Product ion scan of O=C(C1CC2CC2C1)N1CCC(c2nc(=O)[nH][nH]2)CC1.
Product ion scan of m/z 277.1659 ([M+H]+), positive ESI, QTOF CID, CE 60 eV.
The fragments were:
67.0546 4 C5H7+
77.0364 6
77.0388 12 C6H5+
79.0541 85 C6H7+
81.0696 100 C6H9+
82.0647 13 C5H8N+
83.0620 3
92.0493 7 C6H6N+
94.0654 9 C6H8N+
96.0810 3 C6H10N+
98.0341 20
109.0762 7
110.0847 3
112.0503 5
124.0518 8 C5H6N3O+
126.0657 19
140.0839 7 C6H10N3O+
152.0810 35
167.0935 23 C7H11N4O+
169.1131 3
Ion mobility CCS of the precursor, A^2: 168.0
